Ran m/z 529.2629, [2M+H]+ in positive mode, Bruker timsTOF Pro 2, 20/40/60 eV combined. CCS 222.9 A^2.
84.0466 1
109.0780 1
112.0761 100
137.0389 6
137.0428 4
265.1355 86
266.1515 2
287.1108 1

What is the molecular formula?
C14H17FN2O2
Product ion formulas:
112.0761 C6H10NO+
Candidate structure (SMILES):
C(=O)(NC1CC(=O)N(CC)C1)c1ccc(C)c(F)c1
Compound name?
N-(1-ethyl-5-oxopyrrolidin-3-yl)-3-fluoro-4-methylbenzamide
